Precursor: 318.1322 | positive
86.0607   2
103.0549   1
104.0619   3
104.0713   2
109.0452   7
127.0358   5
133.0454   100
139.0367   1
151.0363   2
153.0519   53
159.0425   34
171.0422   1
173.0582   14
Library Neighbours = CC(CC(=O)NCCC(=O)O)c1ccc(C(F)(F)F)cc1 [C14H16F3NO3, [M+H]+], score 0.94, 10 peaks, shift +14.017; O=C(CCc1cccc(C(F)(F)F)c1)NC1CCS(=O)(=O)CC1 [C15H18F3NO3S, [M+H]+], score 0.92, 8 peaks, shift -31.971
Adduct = [M+H]+
Formula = C15H18F3NO3
Smiles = CC(CC(=O)N(C)CCC(=O)O)c1cccc(C(F)(F)F)c1
Instrument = Bruker timsTOF Pro 2
Collision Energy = 60 eV
Ccs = 162.7
